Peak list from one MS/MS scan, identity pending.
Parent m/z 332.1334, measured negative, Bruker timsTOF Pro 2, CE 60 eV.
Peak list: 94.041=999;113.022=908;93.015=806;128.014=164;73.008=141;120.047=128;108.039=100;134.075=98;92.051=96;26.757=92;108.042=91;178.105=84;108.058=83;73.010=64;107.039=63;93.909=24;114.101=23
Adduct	[M-H]-
Formula	C16H17F2N5O
Smiles	O=C(NCc1cc(F)ccc1F)N1CCN(c2cccnn2)CC1
Name	N-[(2,5-difluorophenyl)methyl]-4-(pyridazin-3-yl)piperazine-1-carboxamide
